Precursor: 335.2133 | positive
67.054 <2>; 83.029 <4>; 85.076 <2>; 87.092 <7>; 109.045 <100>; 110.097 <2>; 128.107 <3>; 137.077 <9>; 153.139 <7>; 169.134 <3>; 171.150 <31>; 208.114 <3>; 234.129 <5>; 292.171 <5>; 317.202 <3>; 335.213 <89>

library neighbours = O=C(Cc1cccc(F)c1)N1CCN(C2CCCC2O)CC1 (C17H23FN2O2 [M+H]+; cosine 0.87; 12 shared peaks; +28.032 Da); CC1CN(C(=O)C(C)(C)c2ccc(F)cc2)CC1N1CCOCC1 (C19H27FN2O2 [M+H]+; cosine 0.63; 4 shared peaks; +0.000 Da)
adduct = [M+H]+
formula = C19H27FN2O2
diagnostic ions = 109.045 = fluorobenzyl
groups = amide, alcohol, tertiary amine, benzene ring, piperazine, aryl fluoride
smiles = CC(Cc1cccc(F)c1)C(=O)N1CCN(C2CCCC2O)CC1
instrument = Bruker timsTOF Pro 2
collision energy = 20/40/60 eV combined
ccs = 175.6
